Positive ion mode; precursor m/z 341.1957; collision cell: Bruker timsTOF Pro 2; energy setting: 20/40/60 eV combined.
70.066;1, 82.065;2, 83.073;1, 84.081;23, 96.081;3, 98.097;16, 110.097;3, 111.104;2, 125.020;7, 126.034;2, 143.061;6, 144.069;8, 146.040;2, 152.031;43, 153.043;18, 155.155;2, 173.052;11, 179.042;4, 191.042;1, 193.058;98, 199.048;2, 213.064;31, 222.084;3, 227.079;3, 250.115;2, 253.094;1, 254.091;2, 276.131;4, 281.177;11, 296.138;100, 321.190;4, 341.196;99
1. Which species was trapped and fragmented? [M+H]+
2. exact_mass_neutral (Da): 340.1875
3. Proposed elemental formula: C17H23F3N4
4. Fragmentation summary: 296.138 C15H17F3N3+, 281.177 C17H21N4+, 213.064 C10H8F3N2+, 193.058 C10H7F2N2+, 153.043 C10H5N2+, 152.031 C8H4F2N+, 98.097 C6H12N+, 84.081 C5H10N+
5. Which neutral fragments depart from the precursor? C2H7N (dimethylamine or ethylamine) to 296.138
6. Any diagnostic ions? 84.081 = tetrahydropyridinium (piperidine type)
7. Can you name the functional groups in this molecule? tertiary amine; aniline nitrogen; nitrile; benzene ring; piperidine; trifluoromethyl
8. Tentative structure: CN(C)C1CCN(CCNc2ccc(C(F)(F)F)c(C#N)c2)CC1
